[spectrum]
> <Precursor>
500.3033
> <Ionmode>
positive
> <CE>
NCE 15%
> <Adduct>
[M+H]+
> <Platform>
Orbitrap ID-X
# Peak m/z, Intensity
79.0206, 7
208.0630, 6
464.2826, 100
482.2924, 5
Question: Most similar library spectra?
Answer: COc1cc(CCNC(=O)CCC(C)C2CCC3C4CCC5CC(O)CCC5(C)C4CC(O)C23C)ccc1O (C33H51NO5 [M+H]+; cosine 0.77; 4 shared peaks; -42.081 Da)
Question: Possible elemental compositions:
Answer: C20H44ClFN7O2P (-1.3 ppm), C26H45NO6S (-1.5 ppm), C24H42ClF4N3O (+1.5 ppm), C22H41F4N5OS (-1.5 ppm), C21H39FN9O2P (+2.4 ppm); 52 CHNOPSFCl formulas within 5 ppm
Question: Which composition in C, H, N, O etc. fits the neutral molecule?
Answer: C26H45NO6S
Question: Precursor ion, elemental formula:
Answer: C26H46NO6S+
Question: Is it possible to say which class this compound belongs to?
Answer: Steroids and steroid derivatives / Bile acids, alcohols and derivatives
Question: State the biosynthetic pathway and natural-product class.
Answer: Terpenoids > Steroids > Cholane steroids
Question: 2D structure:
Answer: CC(CCC(=O)NCCS(=O)(=O)O)C1CCC2C3C(O)CC4CC(O)CCC4(C)C3CCC12C
Question: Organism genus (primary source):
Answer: Homo
